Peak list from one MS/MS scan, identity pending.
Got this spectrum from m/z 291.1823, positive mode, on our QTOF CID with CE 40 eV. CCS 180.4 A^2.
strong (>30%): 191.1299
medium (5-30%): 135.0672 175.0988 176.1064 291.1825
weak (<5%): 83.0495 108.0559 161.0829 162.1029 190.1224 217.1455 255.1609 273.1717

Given [M+H]+, one obtains M = 291.1823 - 1.0073 = 290.1750 Da.
Candidates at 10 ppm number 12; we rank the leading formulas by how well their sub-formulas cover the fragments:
C15H22N4O2 +2.6 ppm, 98%
C8H19FN10O +7.9 ppm, 98%
C13H27N2O3P -3.1 ppm, 86%
C14H27ClN2O2 -3.7 ppm, 84%
C14H26O6 +7.2 ppm, 82%
Candidate C15H22N4O2 preferred (+2.6 ppm, RDBE 7); candidates such as C8H19FN10O achieve the same coverage only with more heteroatom kinds.
Fragment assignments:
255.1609 C15H19N4+, loss of two waters (H4O2)
191.1299 C10H15N4+, loss of C5H8O2
175.0988 C9H11N4+, loss of C6H12O2
161.0829 C8H9N4+, loss of C7H14O2
135.0672 C6H7N4+, loss of C9H16O2
Which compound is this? (1R,2S)-4-({2-tert-butylpyrazolo[1,5-a]pyrazin-4-yl}amino)cyclopentane-1,2-diol, C15H22N4O2, SMILES CC(C)(C)c1cc2c(NC3CC(O)C(O)C3)nccn2n1.
